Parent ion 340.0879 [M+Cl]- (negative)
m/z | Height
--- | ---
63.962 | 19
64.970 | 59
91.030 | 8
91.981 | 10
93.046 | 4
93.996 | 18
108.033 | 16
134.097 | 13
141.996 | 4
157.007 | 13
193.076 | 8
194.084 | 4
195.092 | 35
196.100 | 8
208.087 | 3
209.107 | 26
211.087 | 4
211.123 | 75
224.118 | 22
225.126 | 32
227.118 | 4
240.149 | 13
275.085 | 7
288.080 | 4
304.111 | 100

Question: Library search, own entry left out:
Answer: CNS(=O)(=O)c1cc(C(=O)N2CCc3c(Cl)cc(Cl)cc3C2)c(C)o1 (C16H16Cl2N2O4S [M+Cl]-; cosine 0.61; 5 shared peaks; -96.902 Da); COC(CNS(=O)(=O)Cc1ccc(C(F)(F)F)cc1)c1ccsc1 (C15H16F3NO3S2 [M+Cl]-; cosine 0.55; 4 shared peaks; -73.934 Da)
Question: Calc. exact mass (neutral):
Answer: 305.1198
Question: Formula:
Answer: C15H19N3O2S
Question: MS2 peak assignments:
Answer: 304.111 C15H18N3O2S-, 211.123 C14H15N2-, 209.107 C14H13N2-, 195.092 C13H11N2-, 64.970 HO2S-
Question: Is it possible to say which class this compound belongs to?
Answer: Pyridines and derivatives / Pyridinesulfonamides
Question: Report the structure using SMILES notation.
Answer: CNS(=O)(=O)c1cccnc1Nc1cccc(C(C)C)c1
Question: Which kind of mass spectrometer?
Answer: Orbitrap ID-X, MSn scans merged into one pseudo-MS2
Question: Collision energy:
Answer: merged NCE 15/20/40/60
